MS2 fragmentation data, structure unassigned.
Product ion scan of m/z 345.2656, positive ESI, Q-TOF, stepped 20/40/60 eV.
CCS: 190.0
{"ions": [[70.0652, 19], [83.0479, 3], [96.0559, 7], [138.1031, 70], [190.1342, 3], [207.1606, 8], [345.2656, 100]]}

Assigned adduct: [M+H]+. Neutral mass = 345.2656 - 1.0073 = 344.2583 Da.
Formula: C20H32N4O, +2.1 ppm, RDBE 7 (one of 11 candidates at 10 ppm).
Main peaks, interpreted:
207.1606 C11H19N4+, loss of C9H14O
190.1342 C11H16N3+, loss of C9H17NO
138.1031 C7H12N3+, loss of C13H21NO
96.0559 C4H6N3+, loss of C16H27NO
70.0652 C4H8N+, loss of C16H25N3O; pyrrolinium (proline/pyrrolidine immonium)
These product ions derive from O=C(CC1CCCCCC1)N1CCCC1c1nnc2n1CCCCC2, molecular formula C20H32N4O.
